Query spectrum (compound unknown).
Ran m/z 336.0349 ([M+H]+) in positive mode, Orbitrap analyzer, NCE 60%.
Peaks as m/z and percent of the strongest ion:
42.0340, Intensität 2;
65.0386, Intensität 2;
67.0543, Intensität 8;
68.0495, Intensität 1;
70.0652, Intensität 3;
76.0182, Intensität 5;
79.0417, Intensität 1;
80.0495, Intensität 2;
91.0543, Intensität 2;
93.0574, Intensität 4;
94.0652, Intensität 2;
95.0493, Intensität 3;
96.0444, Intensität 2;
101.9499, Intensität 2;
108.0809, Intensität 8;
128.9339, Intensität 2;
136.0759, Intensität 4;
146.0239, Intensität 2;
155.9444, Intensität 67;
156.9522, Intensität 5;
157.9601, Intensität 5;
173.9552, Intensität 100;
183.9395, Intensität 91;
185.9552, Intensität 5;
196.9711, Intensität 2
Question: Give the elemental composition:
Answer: C14H14BrN3O2
Question: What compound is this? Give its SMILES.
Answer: Cc1cc(C2CCCN2C(=O)c2cncc(Br)c2)on1
